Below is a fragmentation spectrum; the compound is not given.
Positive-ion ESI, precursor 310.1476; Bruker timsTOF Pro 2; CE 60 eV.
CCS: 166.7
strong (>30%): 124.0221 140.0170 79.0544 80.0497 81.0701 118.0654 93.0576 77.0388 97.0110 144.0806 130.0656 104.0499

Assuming [M+H]+, what neutral mass results? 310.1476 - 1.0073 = 309.1403 Da.
Mass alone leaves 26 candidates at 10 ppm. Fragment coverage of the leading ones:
C16H23NO3S +1.5 ppm, 100%
C10H24N5O2PS +4.8 ppm, 77%
C9H20FN7O2S +6.5 ppm, 82%
C14H20FN5S -6.5 ppm, 88%
C14H22F3NOS +9.4 ppm, 77%
Looks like C16H23NO3S is the answer: fragments fit, +1.5 ppm, RDBE 6.
Can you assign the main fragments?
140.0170 C6H6NOS+, loss of C10H18O2
124.0221 C6H6NS+, loss of C10H18O3
118.0654 C8H8N+, loss of C8H16O3S
97.0110 C5H5S+, loss of C11H19NO3
93.0576 C6H7N+, loss of C10H17O3S
81.0701 C6H9+, loss of C10H15NO3S
80.0497 C5H6N+, loss of C11H18O3S
79.0544 C6H7+, loss of C10H17NO3S
77.0388 C6H5+, loss of C10H19NO3S; phenyl
Substructure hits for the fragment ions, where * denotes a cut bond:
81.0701 *CC1(*)CCCC1
77.0388 *c1ccccc1*
With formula C16H23NO3S, the structure that explains the spectrum is CCS(=O)(=O)c1ccccc1N1CCOC2(CCCC2)C1.
